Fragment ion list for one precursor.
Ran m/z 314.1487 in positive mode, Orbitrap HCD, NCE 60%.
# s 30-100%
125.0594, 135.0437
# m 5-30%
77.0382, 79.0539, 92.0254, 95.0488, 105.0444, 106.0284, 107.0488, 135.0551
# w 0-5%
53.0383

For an [M+H]+ ion, the uncharged species has mass 314.1487 - 1.0073 = 313.1414 Da.
Tolerance 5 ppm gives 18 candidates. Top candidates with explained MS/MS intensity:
C11H20N7O2P -0.6 ppm, 100%
C10H16FN9O2 +1.0 ppm, 100%
C17H19N3O3 -3.9 ppm, 100%
Parsimony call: C17H19N3O3 (-3.9 ppm, RDBE 10) beats C11H20N7O2P, which covers the fragments equally but needs more heteroatom kinds.
Breaking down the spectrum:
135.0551 C7H7N2O+, loss of C10H13NO2
135.0437 C8H7O2+, loss of C9H13N3O; methylenedioxybenzyl or methoxybenzoyl
107.0488 C7H7O+, loss of C10H13N3O2
106.0284 C6H4NO+, loss of C11H16N2O2
95.0488 C6H7O+, loss of C11H13N3O2
79.0539 C6H7+, loss of C11H13N3O3
77.0382 C6H5+, loss of C11H15N3O3; phenyl
Conclusion: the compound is COc1cccc(C(=O)NCCCNC(=O)c2ccncc2)c1, formula C17H19N3O3.
